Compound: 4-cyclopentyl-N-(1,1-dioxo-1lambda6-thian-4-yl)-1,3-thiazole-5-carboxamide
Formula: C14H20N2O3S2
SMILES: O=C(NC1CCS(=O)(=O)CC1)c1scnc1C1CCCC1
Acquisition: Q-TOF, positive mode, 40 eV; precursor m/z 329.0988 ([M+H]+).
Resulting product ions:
mz | Abund | assignment
329.0994 | 100 | C14H21N2O3S2+
154.0692 | 98 | C8H12NS+
180.0486 | 46 | C9H10NOS+
119.0498 | 26 | 
162.0378 | 19 | C9H8NS+
197.0751 | 14 | C9H13N2OS+
98.0067 | 13 | C4H4NS+
125.0423 | 13 | 
152.0537 | 11 | C8H10NS+
112.0224 | 9 | C5H6NS+
91.0550 | 8 | 
153.0375 | 7 | 
CCS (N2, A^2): 174.9
